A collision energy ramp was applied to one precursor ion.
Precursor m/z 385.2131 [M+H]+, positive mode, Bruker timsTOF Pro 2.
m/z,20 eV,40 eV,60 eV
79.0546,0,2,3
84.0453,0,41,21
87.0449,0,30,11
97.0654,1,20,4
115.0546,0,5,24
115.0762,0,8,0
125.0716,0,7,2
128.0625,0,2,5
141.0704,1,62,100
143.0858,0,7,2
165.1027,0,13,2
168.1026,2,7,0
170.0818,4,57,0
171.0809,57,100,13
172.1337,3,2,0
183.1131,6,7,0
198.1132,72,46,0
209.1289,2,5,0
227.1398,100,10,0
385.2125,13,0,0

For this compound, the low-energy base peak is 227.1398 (C11H19N2O3+) and the high-energy base peak is 141.0704 (C11H9+).
{"fragments": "227.1398 C11H19N2O3+; 198.1132 C10H16NO3+; 171.0809 C12H11O+; 170.0818 C8H12NO3+; 165.1027 C9H13N2O+; 141.0704 C11H9+; 115.0546 C9H7+; 97.0654 C6H9O+", "formula": "C22H28N2O4", "smiles": "c1(CNC(=O)N2CC(C)OC3(CCOCC3)C2)c(OC)ccc2ccccc12", "name": "N-[(2-methoxynaphthalen-1-yl)methyl]-2-methyl-1,9-dioxa-4-azaspiro[5.5]undecane-4-carboxamide"}
